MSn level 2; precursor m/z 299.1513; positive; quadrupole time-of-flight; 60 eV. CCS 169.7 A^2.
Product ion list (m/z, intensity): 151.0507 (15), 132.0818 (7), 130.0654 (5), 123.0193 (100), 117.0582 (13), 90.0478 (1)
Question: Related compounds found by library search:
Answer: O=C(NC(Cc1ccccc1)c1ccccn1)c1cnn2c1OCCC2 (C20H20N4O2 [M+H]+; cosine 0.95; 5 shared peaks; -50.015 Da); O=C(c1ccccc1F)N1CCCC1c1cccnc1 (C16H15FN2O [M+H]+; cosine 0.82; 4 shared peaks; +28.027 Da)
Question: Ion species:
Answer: [M+H]+
Question: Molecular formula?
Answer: C16H18N4O2
Question: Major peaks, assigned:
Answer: 151.0507 C7H7N2O2+, 132.0818 C9H10N+, 130.0654 C9H8N+, 123.0193 C5H3N2O2+, 117.0582 C8H7N+
Question: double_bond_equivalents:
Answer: 10
Question: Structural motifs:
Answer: amide, pyridine, pyrazole
Question: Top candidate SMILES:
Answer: O=C(NC1CCCc2cccnc21)c1cnn2c1OCCC2
